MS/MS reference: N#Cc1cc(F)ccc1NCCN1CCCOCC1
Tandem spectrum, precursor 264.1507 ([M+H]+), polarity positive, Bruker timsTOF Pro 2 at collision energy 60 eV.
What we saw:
MZ           Relative
-------------------------
75.0232      0.39
86.0968      0.23
95.0298      1.00
100.0765     0.48
109.0452     0.57
119.0296     0.24
122.0406     0.44
126.0345     0.41
135.0482     0.25
136.0531     0.30
146.0407     0.61
163.0665     0.27
